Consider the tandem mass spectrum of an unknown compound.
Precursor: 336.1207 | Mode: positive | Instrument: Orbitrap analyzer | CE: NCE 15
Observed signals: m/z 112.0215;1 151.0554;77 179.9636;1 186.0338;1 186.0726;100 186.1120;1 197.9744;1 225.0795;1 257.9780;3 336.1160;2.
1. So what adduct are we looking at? [M+H]+
2. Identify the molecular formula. C18H16F3NO2
3. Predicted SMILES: CC(C(=O)NC1CCOc2c(F)cccc21)c1c(F)cccc1F
